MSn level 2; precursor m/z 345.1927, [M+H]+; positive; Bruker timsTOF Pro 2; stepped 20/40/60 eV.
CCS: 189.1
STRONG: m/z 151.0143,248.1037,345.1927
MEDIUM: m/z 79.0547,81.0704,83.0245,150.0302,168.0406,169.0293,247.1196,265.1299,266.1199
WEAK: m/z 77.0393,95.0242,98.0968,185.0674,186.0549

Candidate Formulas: C13H27F3N4OS (-1.0 ppm), C18H24N4O3 (+1.7 ppm), C12H25N8O2P (+4.7 ppm), C9H29N8O2PS (-5.1 ppm), C18H29FO3S (+9.5 ppm); 43 CHNOPSFCl formulas within 10 ppm
Formula: C18H24N4O3
Smiles: Cn1nc(C(=O)NC2CC=CCC2)c(O)c1C(=O)NC1CC=CCC1
